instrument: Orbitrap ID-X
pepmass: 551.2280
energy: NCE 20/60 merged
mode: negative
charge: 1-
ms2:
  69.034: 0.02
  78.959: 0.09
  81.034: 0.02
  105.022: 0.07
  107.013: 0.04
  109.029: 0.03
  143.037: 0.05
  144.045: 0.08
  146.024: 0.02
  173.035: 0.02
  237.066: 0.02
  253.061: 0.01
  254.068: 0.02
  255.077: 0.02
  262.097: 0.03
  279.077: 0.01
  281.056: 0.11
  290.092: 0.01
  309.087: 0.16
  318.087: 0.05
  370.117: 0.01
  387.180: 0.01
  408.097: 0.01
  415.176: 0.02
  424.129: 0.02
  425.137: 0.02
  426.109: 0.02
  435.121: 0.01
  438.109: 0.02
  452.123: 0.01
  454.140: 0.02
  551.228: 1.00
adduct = [M-H]-
formula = C32H32N4O5
smiles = Cc1ccc(NC(=O)c2ccc3c(c2)OCCO3)cc1NC(=O)c1ccc2nc(OCCN3CCCC3)ccc2c1
